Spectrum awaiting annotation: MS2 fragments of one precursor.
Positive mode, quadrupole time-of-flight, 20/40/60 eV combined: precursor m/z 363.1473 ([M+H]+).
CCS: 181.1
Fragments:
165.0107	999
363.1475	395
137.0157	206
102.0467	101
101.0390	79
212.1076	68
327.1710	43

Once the [M+H]+ adduct is accounted for, M = 363.1473 - 1.0073 = 362.1400 Da.
formula_candidates=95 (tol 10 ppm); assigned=C19H23ClN2O3; error=+0.8 ppm; rdbe=9
Fragments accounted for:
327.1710 C19H23N2O3+, loss of hydrogen chloride (ClH)
212.1076 C14H14NO+, loss of C5H10ClNO2
165.0107 C9H6ClO+, loss of C10H18N2O2
137.0157 C8H6Cl+, loss of C11H18N2O3
102.0467 C8H6+, loss of C11H18ClN2O3
101.0390 C8H5+, loss of C11H19ClN2O3
Match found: C19H23ClN2O3 / O=C(NC1CC1)C(O)C1CCN(Cc2c(Cl)oc3ccccc23)CC1
